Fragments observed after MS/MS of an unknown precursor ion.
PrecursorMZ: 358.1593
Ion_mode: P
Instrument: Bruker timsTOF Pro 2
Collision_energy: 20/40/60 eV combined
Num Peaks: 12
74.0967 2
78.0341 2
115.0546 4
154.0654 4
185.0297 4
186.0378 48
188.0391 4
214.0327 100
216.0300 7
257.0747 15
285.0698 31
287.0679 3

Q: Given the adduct [M+H]+, what is the neutral mass? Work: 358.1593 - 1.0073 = 357.1520 Da.
Mass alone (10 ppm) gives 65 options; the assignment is C19H23N3O2S, error +2.6 ppm, RDBE 10.
Reading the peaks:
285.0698 C15H13N2O2S+, loss of C4H11N
257.0747 C14H13N2OS+, loss of C5H11NO
214.0327 C12H8NOS+, loss of C7H16N2O
186.0378 C11H8NS+, loss of C8H16N2O2
185.0297 C11H7NS+, loss of C8H17N2O2
Correct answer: CC(NC(=O)c1ccc(Sc2ccccn2)cc1)C(=O)NC(C)(C)C with formula C19H23N3O2S
